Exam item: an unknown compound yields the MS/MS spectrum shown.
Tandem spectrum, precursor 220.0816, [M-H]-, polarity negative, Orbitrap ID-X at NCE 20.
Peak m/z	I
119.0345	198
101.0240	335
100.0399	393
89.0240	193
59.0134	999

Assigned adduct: [M-H]-. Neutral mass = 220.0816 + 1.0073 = 221.0889 Da.
3 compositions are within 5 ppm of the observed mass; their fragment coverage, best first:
C8H15NO6 -4.8 ppm, 100%
C9H16FNO2S +1.4 ppm, 66%
C7H10F3N5 +0.2 ppm, 0%
C9H16FNO2S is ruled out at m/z 101.0240, a fragment that C8H15NO6 explains as C4H5O3-.
Best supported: C8H15NO6, mass error -4.8 ppm, RDBE 2.
The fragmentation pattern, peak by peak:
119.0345 C4H7O4-, loss of C4H7NO2
101.0240 C4H5O3-, loss of C4H9NO3
100.0399 C4H6NO2-, loss of C4H8O4
89.0240 C3H5O3-, loss of C5H9NO3
59.0134 C2H3O2-, loss of C6H11NO4; acetate or sugar cross-ring ion
Chemical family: Organooxygen compounds / Carbohydrates and carbohydrate conjugates
Solution: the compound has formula C8H15NO6 and SMILES CC(=O)NC1C(O)OC(CO)C(O)C1O.
